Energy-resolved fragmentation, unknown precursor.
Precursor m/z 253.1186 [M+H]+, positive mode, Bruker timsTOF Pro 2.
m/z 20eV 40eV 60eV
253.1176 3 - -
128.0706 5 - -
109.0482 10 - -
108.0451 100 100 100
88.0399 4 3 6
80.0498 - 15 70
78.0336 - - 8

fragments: 108.0451 C6H6NO+, 80.0498 C5H6N+
formula: C12H16N2O4
smiles: Cn1cccc1C(=O)N1CCOC(CC(=O)O)C1
